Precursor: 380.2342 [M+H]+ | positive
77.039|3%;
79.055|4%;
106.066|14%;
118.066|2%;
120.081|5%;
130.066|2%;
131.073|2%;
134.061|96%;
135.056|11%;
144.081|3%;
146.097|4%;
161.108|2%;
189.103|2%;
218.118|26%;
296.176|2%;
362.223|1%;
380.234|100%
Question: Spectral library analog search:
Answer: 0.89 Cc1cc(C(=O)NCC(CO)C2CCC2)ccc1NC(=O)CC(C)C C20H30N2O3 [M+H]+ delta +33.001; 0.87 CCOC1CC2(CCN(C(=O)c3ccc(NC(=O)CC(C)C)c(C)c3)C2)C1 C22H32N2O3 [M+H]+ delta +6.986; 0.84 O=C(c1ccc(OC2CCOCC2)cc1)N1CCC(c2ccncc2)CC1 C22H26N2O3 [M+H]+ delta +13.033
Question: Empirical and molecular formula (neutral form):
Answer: C23H29N3O2
Question: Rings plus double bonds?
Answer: 11
Question: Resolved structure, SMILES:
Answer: Cc1cc(C(=O)N2CCC(c3ccncc3)CC2)ccc1NC(=O)CC(C)C
Question: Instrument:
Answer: Bruker timsTOF Pro 2
Question: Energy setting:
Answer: 20/40/60 eV combined
Question: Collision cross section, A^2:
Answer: 188.9
